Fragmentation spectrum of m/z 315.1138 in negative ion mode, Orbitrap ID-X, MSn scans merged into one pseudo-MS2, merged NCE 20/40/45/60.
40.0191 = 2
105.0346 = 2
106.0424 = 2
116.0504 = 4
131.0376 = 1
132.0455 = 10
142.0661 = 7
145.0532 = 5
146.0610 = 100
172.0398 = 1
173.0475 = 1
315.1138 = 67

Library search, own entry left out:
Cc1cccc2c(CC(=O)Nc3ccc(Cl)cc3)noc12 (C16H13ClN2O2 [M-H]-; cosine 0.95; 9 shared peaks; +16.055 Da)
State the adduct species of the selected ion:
[M-H]-
Molecular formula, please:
C20H16N2O2
Write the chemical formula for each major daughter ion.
146.0610 C9H8NO-; 145.0532 C9H7NO-; 142.0661 C10H8N-; 132.0455 C8H6NO-; 116.0504 C8H6N-
Detected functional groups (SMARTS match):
amide, benzene ring
What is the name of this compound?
2-(5-methyl-1,2-benzisoxazol-3-yl)-N-(2-naphthyl)acetamide
Structure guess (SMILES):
Cc1ccc2onc(CC(=O)Nc3ccc4ccccc4c3)c2c1
